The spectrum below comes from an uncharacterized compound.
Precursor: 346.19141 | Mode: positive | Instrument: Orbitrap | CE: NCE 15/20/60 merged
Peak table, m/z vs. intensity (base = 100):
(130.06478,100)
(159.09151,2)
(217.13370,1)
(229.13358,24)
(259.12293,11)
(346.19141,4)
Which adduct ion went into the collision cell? [M+H]+
Determine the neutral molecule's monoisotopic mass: 345.1841
Which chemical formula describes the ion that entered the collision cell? C22H24N3O+
Give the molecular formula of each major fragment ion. 259.12293 C18H15N2+, 229.13358 C14H17N2O+, 130.06478 C9H8N+
Suggest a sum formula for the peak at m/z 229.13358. C14H17N2O+
Going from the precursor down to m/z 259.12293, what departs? C4H9NO
Write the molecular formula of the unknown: C22H23N3O
In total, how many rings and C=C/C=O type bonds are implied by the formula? 13
Predicted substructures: amide; benzene ring; indole
Report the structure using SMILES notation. CCCC(=O)N(Cc1cccc2[nH]ccc12)Cc1cccc2[nH]ccc12
